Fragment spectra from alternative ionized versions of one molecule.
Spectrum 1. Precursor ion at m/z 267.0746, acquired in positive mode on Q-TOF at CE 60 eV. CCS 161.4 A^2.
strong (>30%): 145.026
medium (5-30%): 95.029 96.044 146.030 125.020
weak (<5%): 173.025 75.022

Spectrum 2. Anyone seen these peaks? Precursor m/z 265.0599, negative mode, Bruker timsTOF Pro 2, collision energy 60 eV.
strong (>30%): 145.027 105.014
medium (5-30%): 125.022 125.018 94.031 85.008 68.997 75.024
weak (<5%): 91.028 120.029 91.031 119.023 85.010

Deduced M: 266.0673 from 267.0746 as [M+H]+, 266.0672 from 265.0599 as [M-H]-.
1. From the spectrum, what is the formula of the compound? C13H9F3N2O
2. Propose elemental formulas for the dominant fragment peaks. from the [M+H]+ precursor, 145.026 C7H4F3+; 125.020 C7H3F2+; 75.022 C6H3+
3. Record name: N-(pyridin-4-yl)-3-(trifluoromethyl)benzamide
4. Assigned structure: O=C(Nc1ccncc1)c1cccc(C(F)(F)F)c1
